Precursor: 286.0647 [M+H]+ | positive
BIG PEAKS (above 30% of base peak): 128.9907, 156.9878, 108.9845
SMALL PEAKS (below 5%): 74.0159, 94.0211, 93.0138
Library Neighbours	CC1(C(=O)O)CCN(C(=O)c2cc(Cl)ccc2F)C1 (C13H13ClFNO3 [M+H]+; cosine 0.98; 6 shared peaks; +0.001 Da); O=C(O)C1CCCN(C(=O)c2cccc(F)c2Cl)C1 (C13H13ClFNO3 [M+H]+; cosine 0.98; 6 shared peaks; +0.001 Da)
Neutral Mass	285.0568
Formula	C13H13ClFNO3
Precursor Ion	C13H14ClFNO3+
Smiles	CC1(C(=O)O)CCN(C(=O)c2ccc(Cl)cc2F)C1
Name	1-(4-chloro-2-fluorobenzoyl)-3-methylpyrrolidine-3-carboxylic acid
Instrument	Bruker timsTOF Pro 2
Collision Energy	60 eV
Ccs	158.7
